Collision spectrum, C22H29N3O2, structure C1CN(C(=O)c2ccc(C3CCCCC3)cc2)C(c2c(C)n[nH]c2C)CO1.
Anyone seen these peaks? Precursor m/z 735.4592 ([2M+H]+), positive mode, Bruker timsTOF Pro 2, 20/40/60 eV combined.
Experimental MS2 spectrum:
#m/z,rel_int,Annotation
187.112,41,C13H15O+
230.154,10,C15H20NO+
272.165,6,C17H22NO2+
368.234,100,C22H30N3O2+
Ion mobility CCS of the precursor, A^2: 285.2
